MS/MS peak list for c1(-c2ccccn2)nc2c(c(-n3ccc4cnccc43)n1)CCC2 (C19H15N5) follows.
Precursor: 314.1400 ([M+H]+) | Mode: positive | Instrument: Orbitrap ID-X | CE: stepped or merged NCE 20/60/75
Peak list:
High:
314.1406; 196.0872; 96.0443
Mid:
210.1030; 169.0764; 156.0683; 105.0447; 78.0337; 65.0385
Low:
273.1144; 92.0494; 51.0229
